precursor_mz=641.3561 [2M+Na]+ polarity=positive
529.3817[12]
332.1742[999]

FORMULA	C19H23N3O
RDBE	10
INSTRUMENT	Bruker timsTOF Pro 2
COLLISION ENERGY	60 eV
CCS	253.0
